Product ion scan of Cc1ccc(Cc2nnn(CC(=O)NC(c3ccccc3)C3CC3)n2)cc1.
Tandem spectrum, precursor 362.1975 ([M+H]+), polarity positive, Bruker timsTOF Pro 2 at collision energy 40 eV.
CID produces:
mz,intensity,formula
131.086,100,C10H11+
91.054,39,C7H7+
105.070,22,C8H9+
129.070,10,C10H9+
116.062,8,C9H8+
115.054,3,C9H7+
103.054,2,C8H7+
